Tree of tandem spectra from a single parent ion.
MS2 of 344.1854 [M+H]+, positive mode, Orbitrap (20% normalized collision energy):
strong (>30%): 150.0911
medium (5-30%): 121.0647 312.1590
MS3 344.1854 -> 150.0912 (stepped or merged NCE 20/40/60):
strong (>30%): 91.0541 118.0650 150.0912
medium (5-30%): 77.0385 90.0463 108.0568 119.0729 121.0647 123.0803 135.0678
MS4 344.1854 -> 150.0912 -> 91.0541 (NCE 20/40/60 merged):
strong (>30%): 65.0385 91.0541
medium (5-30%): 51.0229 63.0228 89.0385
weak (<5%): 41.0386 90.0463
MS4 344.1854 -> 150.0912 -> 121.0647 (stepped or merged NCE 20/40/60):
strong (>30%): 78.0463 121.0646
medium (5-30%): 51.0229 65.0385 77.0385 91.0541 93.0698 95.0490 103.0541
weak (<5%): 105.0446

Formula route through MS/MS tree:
C20H26NO4+ -(C11H14O3)-> C9H12NO+ -(C2H5NO)-> C7H7+
C20H26NO4+ -(C11H14O3)-> C9H12NO+ -(CH3N)-> C8H9O+
Formula: C20H25NO4
Smiles: COc1ccc(CCC(=O)NCC(OC)c2cccc(OC)c2)cc1
